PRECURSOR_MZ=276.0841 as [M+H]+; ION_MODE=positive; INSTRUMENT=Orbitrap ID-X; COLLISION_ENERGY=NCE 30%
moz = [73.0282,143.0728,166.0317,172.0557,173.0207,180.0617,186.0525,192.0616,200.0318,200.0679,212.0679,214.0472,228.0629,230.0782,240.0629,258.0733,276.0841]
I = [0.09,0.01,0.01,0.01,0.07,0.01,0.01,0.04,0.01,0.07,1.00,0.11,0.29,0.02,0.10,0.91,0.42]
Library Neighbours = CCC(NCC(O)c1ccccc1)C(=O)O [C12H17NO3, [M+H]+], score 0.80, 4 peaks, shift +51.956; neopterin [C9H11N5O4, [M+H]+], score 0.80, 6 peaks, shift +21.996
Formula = C12H12F3NO3
Smiles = O=C(O)c1cc(C(F)(F)F)ccc1N1CCOCC1
